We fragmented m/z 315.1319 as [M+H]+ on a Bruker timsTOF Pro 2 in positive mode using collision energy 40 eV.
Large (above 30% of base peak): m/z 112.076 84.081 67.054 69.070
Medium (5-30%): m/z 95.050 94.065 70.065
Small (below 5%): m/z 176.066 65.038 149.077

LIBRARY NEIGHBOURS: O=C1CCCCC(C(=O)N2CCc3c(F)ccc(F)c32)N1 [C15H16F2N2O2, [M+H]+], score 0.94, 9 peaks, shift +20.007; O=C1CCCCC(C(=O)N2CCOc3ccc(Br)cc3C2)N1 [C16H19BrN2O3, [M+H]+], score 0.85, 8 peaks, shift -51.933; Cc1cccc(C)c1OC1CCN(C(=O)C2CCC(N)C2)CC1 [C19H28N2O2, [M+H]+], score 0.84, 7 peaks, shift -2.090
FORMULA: C15H17F3N2O2
PRECURSOR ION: C15H18F3N2O2+
FRAGMENTS: 112.076 C6H10NO+; 95.050 C6H7O+; 84.081 C5H10N+; 69.070 C5H9+; 67.054 C5H7+
GROUPS: amide, lactam, benzene ring, trifluoromethyl
SMILES: Cc1c(NC(=O)C2CCCCC(=O)N2)cccc1C(F)(F)F
NAME: N-[2-methyl-3-(trifluoromethyl)phenyl]-7-oxoazepane-2-carboxamide
